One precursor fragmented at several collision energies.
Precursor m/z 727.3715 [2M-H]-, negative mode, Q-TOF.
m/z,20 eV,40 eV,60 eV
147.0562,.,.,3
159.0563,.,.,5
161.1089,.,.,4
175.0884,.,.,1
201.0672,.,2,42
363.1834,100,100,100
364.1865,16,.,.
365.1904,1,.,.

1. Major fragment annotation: 363.1834 C21H23N4O2-, 201.0672 C11H9N2O2-
2. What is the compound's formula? C21H24N4O2
3. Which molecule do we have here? 3-(5-cyano-2,4-dimethyl-6-oxo-1,6-dihydropyridin-3-yl)-N-[3-(pyrrolidin-1-yl)phenyl]propanamide
4. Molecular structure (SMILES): Cc1[nH]c(=O)c(C#N)c(C)c1CCC(=O)Nc1cccc(N2CCCC2)c1
